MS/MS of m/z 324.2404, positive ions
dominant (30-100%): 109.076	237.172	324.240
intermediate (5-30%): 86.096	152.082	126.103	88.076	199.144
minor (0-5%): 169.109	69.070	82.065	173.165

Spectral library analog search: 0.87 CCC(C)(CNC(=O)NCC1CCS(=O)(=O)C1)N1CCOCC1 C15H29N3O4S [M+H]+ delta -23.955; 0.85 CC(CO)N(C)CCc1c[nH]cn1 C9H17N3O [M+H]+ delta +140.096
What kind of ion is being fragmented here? [M+H]+
Which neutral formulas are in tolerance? C13H30FN5O3 (-0.4 ppm), C14H34N3O3P (-2.0 ppm), C15H34ClN3O2 (-2.6 ppm), C16H29N5O2 (+3.1 ppm), C21H29N3 (-9.4 ppm); 9 CHNOPSFCl formulas within 10 ppm
Which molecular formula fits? C16H29N5O2
Degree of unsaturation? 5
Write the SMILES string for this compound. CCC(C)(CNC(=O)NCCc1cnn(C)c1)N1CCOCC1
Common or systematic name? 3-[2-(1-methyl-1H-pyrazol-4-yl)ethyl]-1-[2-methyl-2-(morpholin-4-yl)butyl]urea
Which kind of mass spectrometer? Bruker timsTOF Pro 2
Which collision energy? 20/40/60 eV combined
Collision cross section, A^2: 171.4
